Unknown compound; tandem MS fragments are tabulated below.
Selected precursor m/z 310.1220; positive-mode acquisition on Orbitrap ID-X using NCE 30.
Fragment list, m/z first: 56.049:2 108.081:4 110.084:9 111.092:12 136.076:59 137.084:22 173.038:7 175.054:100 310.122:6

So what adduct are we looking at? [M+H]+. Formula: C14H19N3O3S. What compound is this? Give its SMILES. CCc1ccc(O)c(NS(=O)(=O)c2c(C)nn(C)c2C)c1.
